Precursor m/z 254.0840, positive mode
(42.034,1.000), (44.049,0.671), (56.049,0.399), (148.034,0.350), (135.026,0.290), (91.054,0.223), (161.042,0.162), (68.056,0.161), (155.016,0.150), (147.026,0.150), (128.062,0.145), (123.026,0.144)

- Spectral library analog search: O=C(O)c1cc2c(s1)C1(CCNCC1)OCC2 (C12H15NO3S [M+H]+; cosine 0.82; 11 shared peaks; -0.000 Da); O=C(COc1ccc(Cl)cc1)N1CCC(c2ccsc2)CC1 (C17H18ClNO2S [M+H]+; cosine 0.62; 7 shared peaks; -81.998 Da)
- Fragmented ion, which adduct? [M+H]+
- Monoisotopic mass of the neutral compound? 253.0773
- Formula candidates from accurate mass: C7H16ClN5OS (+1.2 ppm), C13H8FN5 (+1.4 ppm), C12H15NO3S (-2.1 ppm); 7 CHNOPSFCl formulas within 5 ppm
- So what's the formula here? C12H15NO3S
- Please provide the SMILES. s1c(C(=O)O)cc2c1CCOC21CCNCC1
- Instrument: Orbitrap ID-X
- Energy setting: 60% (normalized)
